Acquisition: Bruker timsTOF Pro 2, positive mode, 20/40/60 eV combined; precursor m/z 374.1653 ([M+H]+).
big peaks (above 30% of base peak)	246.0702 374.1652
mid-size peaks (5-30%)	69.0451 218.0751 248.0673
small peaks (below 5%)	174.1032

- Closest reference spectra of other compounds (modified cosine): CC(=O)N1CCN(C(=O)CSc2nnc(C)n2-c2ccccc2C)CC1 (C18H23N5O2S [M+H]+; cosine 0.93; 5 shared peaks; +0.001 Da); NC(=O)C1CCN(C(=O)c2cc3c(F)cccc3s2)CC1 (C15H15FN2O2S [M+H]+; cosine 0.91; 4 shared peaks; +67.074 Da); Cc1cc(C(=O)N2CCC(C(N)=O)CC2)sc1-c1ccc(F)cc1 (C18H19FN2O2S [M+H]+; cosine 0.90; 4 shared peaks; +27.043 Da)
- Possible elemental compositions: C16H30Cl2FNO3 (-1.8 ppm), C18H23N5O2S (+2.1 ppm), C15H25Cl2N7 (+8.5 ppm); 74 CHNOPSFCl formulas within 10 ppm
- Elemental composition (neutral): C18H23N5O2S
- Assign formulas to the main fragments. 246.0702 C12H12N3OS+, 218.0751 C11H12N3S+, 69.0451 C3H5N2+
- Neutral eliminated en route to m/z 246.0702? C6H12N2O
- Propose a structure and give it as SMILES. CC(=O)N1CCN(C(=O)CSc2nnc(C)n2-c2ccc(C)cc2)CC1
